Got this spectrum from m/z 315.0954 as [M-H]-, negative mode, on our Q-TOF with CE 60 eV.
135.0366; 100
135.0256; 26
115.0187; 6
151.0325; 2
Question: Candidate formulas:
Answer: C17H14F2N2O2 (+1.1 ppm), C20H16N2S (-2.4 ppm), C11H24O6S2 (+3.9 ppm), C14H18F2N2O2S (-9.6 ppm); 60 CHNOPSFCl formulas within 10 ppm
Question: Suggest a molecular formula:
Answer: C17H14F2N2O2
Question: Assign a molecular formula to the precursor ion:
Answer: C17H13F2N2O2-
Question: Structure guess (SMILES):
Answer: O=C1CCN(C(=O)Cc2cccc(F)c2)c2ccc(F)cc2N1
